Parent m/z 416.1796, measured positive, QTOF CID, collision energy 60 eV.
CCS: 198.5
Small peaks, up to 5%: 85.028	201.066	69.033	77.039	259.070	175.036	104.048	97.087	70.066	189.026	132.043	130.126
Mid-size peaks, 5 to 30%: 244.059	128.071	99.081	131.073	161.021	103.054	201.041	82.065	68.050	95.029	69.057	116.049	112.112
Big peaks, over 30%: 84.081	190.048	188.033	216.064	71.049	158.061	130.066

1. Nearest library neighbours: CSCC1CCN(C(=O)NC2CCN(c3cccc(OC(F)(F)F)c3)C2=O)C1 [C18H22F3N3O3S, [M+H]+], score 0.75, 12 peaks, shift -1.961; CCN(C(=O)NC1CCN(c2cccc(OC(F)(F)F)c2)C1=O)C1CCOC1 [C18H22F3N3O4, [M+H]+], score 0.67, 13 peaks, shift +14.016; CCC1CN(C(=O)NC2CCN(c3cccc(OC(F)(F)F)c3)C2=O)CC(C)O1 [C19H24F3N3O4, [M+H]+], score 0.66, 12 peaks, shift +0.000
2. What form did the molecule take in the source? [M+H]+
3. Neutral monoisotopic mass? 415.1719
4. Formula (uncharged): C19H24F3N3O4
5. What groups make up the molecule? lactam, urea, benzene ring, trifluoromethyl
6. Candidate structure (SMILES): CCOC1CC(N(C)C(=O)NC2CCN(c3cccc(OC(F)(F)F)c3)C2=O)C1
